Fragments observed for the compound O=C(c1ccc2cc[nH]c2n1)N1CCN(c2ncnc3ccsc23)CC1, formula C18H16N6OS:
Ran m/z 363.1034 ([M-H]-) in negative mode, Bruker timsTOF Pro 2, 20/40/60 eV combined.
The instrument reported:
<ms2>
  <Peak mz="363.104" y="100"/>
  <Peak mz="186.067" y="50"/>
  <Peak mz="117.046" y="37"/>
  <Peak mz="150.013" y="15"/>
  <Peak mz="150.996" y="3"/>
  <Peak mz="219.070" y="2"/>
</ms2>
